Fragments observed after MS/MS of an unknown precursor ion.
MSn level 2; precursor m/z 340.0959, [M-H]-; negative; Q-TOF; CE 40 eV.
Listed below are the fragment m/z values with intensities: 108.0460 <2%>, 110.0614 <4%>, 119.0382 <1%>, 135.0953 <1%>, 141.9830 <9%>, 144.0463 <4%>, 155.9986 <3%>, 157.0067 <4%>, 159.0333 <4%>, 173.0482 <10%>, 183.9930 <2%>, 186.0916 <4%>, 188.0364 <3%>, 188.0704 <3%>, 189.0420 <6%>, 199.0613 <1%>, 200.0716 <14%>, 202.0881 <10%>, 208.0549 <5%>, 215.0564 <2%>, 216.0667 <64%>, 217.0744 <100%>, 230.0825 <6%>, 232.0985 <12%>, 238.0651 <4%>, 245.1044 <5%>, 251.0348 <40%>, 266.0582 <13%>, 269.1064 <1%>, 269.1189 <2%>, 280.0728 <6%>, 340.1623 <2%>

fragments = 217.0744 C12H11NO3-; 216.0667 C12H10NO3-; 200.0716 C12H10NO2-
formula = C16H20ClNO5
rdbe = 7
smiles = c1c(C(=O)N2CCCCC2C(=O)O)cc(Cl)c(OCC)c1OC
